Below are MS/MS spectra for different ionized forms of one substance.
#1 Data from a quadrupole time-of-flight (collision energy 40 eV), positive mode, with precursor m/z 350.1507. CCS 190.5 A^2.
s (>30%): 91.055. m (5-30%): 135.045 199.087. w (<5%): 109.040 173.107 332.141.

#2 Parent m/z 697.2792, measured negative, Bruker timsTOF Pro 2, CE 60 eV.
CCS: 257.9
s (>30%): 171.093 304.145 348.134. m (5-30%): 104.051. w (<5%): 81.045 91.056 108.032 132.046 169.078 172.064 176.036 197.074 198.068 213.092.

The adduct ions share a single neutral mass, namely 349.1434 from 350.1507 as [M+H]+; 349.1432 from 697.2792 as [2M-H]-.
- From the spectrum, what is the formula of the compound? C20H19N3O3
- Write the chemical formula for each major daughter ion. from the [M+H]+ precursor, 199.087 C12H11N2O+, 135.045 C8H7O2+, 91.055 C7H7+
- Compound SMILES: Cc1c(C(=O)NCc2cccc(C(=O)O)c2)cnn1Cc1ccccc1
